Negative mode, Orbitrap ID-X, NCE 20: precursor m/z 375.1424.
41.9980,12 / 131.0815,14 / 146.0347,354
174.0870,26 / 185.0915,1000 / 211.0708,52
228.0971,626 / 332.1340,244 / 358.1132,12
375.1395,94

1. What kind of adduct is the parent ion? [M-H]-
2. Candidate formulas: C15H26FN4O2PS (-0.4 ppm), C16H20N6O5 (+0.4 ppm), C10H26Cl2N8O3 (-2.2 ppm), C19H27F3S2 (-2.5 ppm), C18H30Cl2N2S (-2.7 ppm); 52 CHNOPSFCl formulas within 5 ppm
3. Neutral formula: C16H20N6O5
4. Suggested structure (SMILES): NC(=O)NCCCC(NC(=O)CCn1nnc2ccccc2c1=O)C(=O)O
